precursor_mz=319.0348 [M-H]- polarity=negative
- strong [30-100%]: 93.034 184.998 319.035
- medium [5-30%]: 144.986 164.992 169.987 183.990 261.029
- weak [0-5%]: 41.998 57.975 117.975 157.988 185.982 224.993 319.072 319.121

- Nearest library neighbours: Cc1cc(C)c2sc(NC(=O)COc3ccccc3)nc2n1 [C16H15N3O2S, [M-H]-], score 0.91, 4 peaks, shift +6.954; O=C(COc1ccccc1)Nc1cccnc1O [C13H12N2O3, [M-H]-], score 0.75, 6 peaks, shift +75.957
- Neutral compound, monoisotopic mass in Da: 320.0431
- What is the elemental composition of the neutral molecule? C15H10F2N2O2S
- Assign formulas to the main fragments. 184.998 C7H3F2N2S-; 183.990 C7H2F2N2S-; 93.034 C6H5O-
- Structure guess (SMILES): O=C(COc1ccccc1)Nc1nc2c(F)cc(F)cc2s1
- MS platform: Orbitrap ID-X
- CE: NCE 20/45/60 merged
